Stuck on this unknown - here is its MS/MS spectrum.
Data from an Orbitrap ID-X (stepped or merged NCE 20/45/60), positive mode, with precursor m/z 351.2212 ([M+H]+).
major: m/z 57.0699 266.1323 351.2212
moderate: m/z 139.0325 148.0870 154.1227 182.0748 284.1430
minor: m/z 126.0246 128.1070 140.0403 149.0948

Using [M+H]+, the arithmetic 351.2212 - 1.0073 gives 350.2139 Da for M.
14 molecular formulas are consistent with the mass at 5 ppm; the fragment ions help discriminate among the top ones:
C10H26N10O4 +0.2 ppm, 84%
C18H30N4OS -0.3 ppm, 97%
C17H32ClFN2O2 +0.8 ppm, 90%
Going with C18H30N4OS here - most fragments fit it, -0.3 ppm off, RDBE 6.
Product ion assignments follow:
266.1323 C13H20N3OS+, loss of piperidine (C5H11N)
182.0748 C8H12N3S+, loss of C10H19NO
154.1227 C9H16NO+, loss of C9H15N3S
139.0325 C6H7N2S+, loss of C12H24N2O
126.0246 C5H6N2S+, loss of C13H25N2O
57.0699 C4H9+, loss of C14H22N4OS; butyl cation
Substructure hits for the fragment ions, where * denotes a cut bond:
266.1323 *Cc1csc(N2CCN(C(=O)C(C)(C)C)CC2)n1
182.0748 *Cc1csc(N2CCN(*)CC2)n1
154.1227 *CCN(CC*)C(=O)C(C)(C)C
57.0699 *C(C)(C)C
Identification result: 2,2-DIMETHYL-1-(4-{4-[(PIPERIDIN-1-YL)METHYL]-1,3-THIAZOL-2-YL}PIPERAZIN-1-YL)PROPAN-1-ONE (C18H30N4OS) with SMILES CC(C)(C)C(=O)N1CCN(c2nc(CN3CCCCC3)cs2)CC1.
